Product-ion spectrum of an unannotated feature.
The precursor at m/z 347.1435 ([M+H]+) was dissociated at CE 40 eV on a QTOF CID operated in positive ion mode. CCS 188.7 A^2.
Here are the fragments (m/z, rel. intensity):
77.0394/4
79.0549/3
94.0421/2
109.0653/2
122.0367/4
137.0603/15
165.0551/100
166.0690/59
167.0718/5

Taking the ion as [M+H]+, the neutral mass is 347.1435 - 1.0073 = 346.1362 Da.
Within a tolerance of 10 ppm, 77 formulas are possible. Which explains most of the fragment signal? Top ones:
C13H17F3N6O2 -0.8 ppm, 100%
C18H22N2O3S +3.2 ppm, 100%
C10H18N8O6 +3.7 ppm, 100%
While C18H22N2O3S and C10H18N8O6 explain an equal share of the peaks, the assignment goes to C18H22N2O3S (+3.2 ppm, RDBE 9).
Interpretation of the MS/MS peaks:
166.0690 C9H12NS+, loss of C9H11NO3
165.0551 C9H9O3+, loss of C9H14N2S
137.0603 C8H9O2+, loss of C10H14N2OS
122.0367 C7H6O2+, loss of C11H17N2OS
77.0394 C6H5+, loss of C12H18N2O3S; phenyl
On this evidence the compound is 3,4-dimethoxy-N-[2-(4,5,6,7-tetrahydro-1,3-benzothiazol-2-yl)ethyl]benzamide (C18H22N2O3S), SMILES COc1ccc(C(=O)NCCc2nc3c(s2)CCCC3)cc1OC.
